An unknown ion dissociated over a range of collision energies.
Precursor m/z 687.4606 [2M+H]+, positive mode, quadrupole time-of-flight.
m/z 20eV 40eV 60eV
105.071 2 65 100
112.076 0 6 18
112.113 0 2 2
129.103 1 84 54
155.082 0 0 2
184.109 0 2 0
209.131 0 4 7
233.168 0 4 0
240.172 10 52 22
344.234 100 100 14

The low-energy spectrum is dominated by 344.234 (C20H30N3O2+), the high-energy spectrum by 105.071 (C8H9+).
{"formula": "C20H29N3O2", "smiles": "CC(c1ccccc1)N(CC1CCC1)C(=O)NC1CCC(=O)N(C)C1", "name": "1-(cyclobutylmethyl)-3-(1-methyl-6-oxopiperidin-3-yl)-1-(1-phenylethyl)urea"}
